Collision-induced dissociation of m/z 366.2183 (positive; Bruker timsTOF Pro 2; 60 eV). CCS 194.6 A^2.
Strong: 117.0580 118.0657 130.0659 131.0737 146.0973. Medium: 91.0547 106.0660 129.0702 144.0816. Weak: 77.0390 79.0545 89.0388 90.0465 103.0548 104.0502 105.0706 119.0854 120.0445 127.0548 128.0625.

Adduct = [M+H]+
Formula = C22H27N3O2
Smiles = CCN(CC)C(=O)c1cccc(NC(=O)CN2c3ccccc3CC2C)c1
